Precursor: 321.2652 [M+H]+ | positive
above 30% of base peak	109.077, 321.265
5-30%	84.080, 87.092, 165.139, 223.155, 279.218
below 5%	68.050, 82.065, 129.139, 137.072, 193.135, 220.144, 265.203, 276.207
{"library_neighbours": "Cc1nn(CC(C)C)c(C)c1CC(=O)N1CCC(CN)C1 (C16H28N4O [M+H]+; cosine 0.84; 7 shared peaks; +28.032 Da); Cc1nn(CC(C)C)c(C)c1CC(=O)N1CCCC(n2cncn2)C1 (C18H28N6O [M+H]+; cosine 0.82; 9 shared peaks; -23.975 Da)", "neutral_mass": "320.2576", "candidate_formulas": "C18H32N4O (+1.0 ppm), C15H33FN4O2 (-2.6 ppm), C18H37FOS (+9.4 ppm), C15H36N4OS (-9.6 ppm); 8 CHNOPSFCl formulas within 10 ppm", "formula": "C18H32N4O", "fragments": "223.155 C11H19N4O+, 165.139 C10H17N2+, 109.077 C6H9N2+", "smiles": "Cc1nn(CC(C)C)c(C)c1CC(=O)N1CC(C)C(N(C)C)C1", "instrument": "Bruker timsTOF Pro 2", "collision_energy": "20/40/60 eV combined", "ccs": "188.7"}
